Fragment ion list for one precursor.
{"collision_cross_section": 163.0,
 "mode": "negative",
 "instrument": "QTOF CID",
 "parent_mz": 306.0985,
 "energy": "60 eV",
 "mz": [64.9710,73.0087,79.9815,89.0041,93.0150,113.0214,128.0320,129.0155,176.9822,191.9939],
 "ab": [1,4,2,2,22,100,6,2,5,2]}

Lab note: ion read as [M-H]-, so M = 306.0985 + 1.0073 = 307.1058 Da.
Formula: C13H19F2NO3S, +1.3 ppm, RDBE 4 (one of 38 candidates at 10 ppm).
Fragment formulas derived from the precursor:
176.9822 C6H3F2O2S-, loss of C7H15NO
113.0214 C6H3F2-, loss of C7H15NO3S
93.0150 C6H2F-, loss of C7H16FNO3S
73.0087 C6H-, loss of C7H17F2NO3S
Matched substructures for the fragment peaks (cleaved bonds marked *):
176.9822 *S(=O)(=O)c1ccc(F)c(F)c1
113.0214 *c1ccc(F)c(F)c1
Our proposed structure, CC(C)(C)C(CCO)NS(=O)(=O)c1ccc(F)c(F)c1, matches the formula C13H19F2NO3S.
